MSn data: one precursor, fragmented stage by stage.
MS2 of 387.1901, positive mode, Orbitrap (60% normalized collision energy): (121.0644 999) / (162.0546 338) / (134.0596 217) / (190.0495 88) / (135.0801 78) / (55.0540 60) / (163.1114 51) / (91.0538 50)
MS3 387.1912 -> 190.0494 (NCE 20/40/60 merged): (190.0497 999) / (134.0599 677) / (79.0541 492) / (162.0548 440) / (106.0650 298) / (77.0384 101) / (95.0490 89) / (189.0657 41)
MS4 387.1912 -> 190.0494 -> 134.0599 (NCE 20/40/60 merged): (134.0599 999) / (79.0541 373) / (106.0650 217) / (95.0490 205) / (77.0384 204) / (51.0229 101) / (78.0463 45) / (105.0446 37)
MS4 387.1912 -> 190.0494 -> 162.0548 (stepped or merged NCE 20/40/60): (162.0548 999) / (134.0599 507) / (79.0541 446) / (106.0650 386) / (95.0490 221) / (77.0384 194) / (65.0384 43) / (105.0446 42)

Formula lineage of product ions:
C21H27N2O5+ -(C11H19NO2)-> C10H8NO3+ -(C2O2)-> C8H8NO+
C21H27N2O5+ -(C11H19NO2)-> C10H8NO3+ -(CO)-> C9H8NO2+
Which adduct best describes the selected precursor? [M+H]+. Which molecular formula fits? C21H26N2O5. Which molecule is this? Olodaterol. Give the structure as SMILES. COc1ccc(CC(C)(C)NCC(O)c2cc(O)cc3c2OCC(=O)N3)cc1.
